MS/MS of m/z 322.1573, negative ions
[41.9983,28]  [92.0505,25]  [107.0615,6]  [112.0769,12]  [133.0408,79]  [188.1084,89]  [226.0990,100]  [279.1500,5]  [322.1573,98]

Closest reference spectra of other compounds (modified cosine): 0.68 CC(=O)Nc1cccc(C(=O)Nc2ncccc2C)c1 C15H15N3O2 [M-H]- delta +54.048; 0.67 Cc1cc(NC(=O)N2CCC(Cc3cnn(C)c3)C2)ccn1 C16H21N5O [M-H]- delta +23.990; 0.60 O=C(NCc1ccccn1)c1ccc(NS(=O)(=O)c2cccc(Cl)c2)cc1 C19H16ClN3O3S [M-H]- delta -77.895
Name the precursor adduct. [M-H]-
Neutral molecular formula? C19H21N3O2
Identify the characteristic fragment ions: 41.9983 = cyanate
Identify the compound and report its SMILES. Cc1ccnc(NC(=O)c2cccc(NC(=O)C3CCCC3)c2)c1
Instrument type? Orbitrap ID-X
Which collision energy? NCE 45
